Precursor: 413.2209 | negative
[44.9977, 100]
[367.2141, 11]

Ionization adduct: [M+HCOO]-
Exact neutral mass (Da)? 368.2212
What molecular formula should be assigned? C21H28N4O2
Which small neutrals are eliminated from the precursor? CH2O2 (formic acid from the adduct) to 367.2141
What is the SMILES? CC(C)(C)n1cc(C(=O)N2CCC(NC(=O)c3ccccc3C)CC2)cn1
MS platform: Orbitrap ID-X
Collision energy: NCE 15
